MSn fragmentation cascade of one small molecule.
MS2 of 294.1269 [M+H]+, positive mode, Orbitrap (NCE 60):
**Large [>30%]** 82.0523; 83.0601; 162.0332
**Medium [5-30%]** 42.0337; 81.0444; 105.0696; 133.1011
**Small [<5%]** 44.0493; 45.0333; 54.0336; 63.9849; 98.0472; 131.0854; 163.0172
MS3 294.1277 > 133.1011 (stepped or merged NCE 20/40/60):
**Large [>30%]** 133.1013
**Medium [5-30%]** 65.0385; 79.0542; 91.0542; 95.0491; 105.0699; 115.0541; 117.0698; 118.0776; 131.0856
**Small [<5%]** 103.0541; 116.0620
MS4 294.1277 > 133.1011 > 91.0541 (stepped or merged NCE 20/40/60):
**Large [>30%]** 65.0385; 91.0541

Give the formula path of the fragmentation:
C14H20N3O2S+ -(C4H7N3O2S)-> C10H13+ -(C3H6)-> C7H7+
formula: C14H19N3O2S
smiles: Cc1cc(C)cc(C(C)NS(=O)(=O)c2cn(C)cn2)c1
